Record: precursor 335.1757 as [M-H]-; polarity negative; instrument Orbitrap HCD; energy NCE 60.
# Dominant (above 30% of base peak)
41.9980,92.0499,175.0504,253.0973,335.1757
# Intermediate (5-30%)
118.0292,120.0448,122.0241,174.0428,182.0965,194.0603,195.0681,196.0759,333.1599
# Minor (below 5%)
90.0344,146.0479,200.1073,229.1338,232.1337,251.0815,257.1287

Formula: C21H24N2O2
Diagnostic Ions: 41.9980 = cyanate
Smiles: CN(C(=O)c1cccc(NC(=O)c2ccccc2)c1)C1CCCCC1
